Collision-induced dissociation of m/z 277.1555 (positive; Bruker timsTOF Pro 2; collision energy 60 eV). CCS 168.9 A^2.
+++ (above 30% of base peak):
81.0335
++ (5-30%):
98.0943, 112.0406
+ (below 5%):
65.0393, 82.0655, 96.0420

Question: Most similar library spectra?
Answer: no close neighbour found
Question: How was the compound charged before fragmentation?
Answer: [M+H]+
Question: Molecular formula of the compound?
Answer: C15H20N2O3
Question: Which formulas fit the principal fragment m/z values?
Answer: 112.0406 C5H6NO2+; 82.0655 C5H8N+; 81.0335 C5H5O+; 65.0393 C5H5+
Question: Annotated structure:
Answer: O=C(NC1CCCC1)C1CC(=O)N(Cc2ccco2)C1
Question: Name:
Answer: N-cyclopentyl-1-[(furan-2-yl)methyl]-5-oxopyrrolidine-3-carboxamide
